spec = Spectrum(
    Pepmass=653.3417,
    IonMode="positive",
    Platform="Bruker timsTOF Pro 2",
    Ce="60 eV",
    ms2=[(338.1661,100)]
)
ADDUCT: [2M+Na]+
NEUTRAL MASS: 315.1758
FORMULA: C15H23F2N3O2
